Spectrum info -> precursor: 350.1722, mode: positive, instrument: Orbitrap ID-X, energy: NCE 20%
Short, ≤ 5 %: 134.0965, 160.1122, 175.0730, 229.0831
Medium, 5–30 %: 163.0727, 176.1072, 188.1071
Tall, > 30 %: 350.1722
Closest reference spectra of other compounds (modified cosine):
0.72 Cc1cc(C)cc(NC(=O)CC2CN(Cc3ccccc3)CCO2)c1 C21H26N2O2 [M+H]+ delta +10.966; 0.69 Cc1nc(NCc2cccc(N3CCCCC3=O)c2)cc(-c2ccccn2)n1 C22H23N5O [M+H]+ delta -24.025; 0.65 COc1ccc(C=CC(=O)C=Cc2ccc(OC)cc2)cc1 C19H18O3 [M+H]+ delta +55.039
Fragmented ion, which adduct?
[M+H]+
Mass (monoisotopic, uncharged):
349.1651
Formula:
C18H19N7O
Label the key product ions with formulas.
188.1071 C12H14NO+; 176.1072 C11H14NO+; 163.0727 C6H7N6+; 134.0965 C9H12N+
Putative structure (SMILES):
CCN(C(=O)C1CN(c2cc(-n3cncn3)ncn2)C1)c1ccccc1
